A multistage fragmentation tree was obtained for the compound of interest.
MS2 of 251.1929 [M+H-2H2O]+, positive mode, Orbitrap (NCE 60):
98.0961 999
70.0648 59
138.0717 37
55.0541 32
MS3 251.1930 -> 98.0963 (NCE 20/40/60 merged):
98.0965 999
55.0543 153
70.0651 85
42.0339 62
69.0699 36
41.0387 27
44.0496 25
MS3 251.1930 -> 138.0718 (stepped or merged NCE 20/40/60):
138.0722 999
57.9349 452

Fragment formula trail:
C13H24BN2O2+ -(C7H12BNO2)-> C6H12N+
C13H24BN2O2+ -(C7H15N)-> C6H9BNO2+
Question: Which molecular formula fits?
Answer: C13H27BN2O4
Question: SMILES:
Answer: NC(CCCCB(O)O)(CCN1CCCCC1)C(=O)O
Question: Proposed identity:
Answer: Arginase inhibitor 1
